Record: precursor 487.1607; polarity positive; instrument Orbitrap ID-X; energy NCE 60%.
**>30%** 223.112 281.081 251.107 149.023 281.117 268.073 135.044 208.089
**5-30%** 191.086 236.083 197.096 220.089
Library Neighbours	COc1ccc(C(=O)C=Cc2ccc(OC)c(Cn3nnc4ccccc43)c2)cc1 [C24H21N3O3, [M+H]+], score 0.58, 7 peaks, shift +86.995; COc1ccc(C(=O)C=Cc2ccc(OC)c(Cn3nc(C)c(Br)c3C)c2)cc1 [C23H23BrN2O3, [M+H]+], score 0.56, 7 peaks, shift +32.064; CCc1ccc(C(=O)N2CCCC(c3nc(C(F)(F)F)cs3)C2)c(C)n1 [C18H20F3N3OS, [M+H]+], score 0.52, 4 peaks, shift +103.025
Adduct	[M+H-H2O]+
Formula	C25H28O11
Fragments	281.117 C18H17O3+; 281.081 C17H13O4+; 268.073 C16H12O4+; 251.107 C17H15O2+; 223.112 C16H15O+
Np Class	Shikimates and Phenylpropanoids; Lignans; Neolignans
Smiles	COc1cc(C(O)CCOC2OC(CO)C(O)C(O)C2O)cc2cc(-c3ccc4c(c3)OCO4)oc12
Reported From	Styrax obassis
